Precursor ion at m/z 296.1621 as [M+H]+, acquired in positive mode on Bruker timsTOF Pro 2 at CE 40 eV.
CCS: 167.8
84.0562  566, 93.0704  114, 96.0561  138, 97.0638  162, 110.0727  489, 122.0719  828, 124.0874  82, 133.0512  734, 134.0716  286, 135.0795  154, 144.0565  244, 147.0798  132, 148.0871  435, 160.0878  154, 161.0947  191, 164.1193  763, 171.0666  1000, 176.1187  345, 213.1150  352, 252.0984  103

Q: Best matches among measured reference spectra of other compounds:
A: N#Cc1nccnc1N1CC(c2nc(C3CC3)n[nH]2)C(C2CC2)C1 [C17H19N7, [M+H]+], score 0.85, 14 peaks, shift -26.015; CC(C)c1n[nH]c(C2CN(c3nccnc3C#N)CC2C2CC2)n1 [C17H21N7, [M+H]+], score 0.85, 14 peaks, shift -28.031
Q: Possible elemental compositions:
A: C17H20F3N (+0.1 ppm), C15H17N7 (+0.9 ppm), C14H21N3O4 (+5.5 ppm), C12H23F2N3OS (+6.2 ppm), C11H23ClFN5O (-9.1 ppm); 20 CHNOPSFCl formulas within 10 ppm
Q: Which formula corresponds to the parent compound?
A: C15H17N7
Q: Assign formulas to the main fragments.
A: 171.0666 C9H7N4+, 164.1193 C9H14N3+, 133.0512 C6H5N4+, 122.0719 C6H8N3+, 84.0562 C3H6N3+
Q: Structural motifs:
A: nitrile, pyrrolidine, pyrimidine
Q: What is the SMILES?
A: n1[nH]c(C2CN(c3ccnc(C#N)n3)CC2C2CC2)nc1C
Q: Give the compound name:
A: rac-4-[(3R,4R)-3-cyclopropyl-4-(3-methyl-1H-1,2,4-triazol-5-yl)pyrrolidin-1-yl]pyrimidine-2-carbonitrile
